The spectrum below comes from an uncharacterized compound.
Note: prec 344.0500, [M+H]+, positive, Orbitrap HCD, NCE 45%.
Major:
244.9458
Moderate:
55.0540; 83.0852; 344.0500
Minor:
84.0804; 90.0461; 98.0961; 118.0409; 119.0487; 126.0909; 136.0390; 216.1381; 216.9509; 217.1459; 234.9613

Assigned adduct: [M+H]+. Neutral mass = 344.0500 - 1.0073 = 343.0427 Da.
Allowing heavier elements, C14H18INO fits at -1.7 ppm (RDBE 6).
Explaining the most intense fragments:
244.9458 C8H6IO+, loss of C6H13N
216.1381 C14H18NO+, loss of hydrogen iodide (HI)
126.0909 C7H12NO+, loss of C7H7I
83.0852 C6H11+, loss of C8H8INO
55.0540 C4H7+, loss of C10H12INO
Annotation: Cc1ccc(C(=O)N2CCC(C)CC2)cc1I, C14H18INO
